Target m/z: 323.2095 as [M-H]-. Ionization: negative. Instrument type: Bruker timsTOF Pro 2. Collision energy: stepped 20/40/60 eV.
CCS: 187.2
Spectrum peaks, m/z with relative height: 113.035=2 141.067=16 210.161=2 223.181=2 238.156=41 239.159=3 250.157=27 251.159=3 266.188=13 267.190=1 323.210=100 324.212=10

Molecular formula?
C16H28N4O3
Which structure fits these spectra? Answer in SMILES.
CN1C(=O)CCC(NC(=O)NC2CC(C)(C)NC(C)(C)C2)C1=O
